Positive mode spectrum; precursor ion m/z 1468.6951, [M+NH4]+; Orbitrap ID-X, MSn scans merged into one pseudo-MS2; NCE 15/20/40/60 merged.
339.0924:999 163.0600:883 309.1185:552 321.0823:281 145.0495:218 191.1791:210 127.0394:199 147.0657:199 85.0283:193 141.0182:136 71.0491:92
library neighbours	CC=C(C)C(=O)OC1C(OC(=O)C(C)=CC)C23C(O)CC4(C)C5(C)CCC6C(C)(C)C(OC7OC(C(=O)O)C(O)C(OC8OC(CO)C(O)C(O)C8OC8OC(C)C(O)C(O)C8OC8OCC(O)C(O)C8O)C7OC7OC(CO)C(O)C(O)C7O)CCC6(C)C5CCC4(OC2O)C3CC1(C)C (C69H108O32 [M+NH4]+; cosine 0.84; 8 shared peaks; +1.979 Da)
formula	C68H106O33
precursor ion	C68H110NO33+
fragments	309.1185 C12H21O9+; 163.0600 C6H11O5+; 145.0495 C6H9O4+
smiles	CC=C(C)C(=O)OC1C(OC(C)=O)C23C(O)OC4(CCC5C6(C)CCC(OC7OC(C(=O)O)C(O)C(OC8OC(CO)C(O)C(O)C8OC8OC(C)C(O)C(O)C8OC8OCC(O)C(O)C8O)C7OC7OC(CO)C(O)C(O)C7O)C(C)(C)C6CCC5(C)C4(C)CC2OC(C)=O)C3CC1(C)C
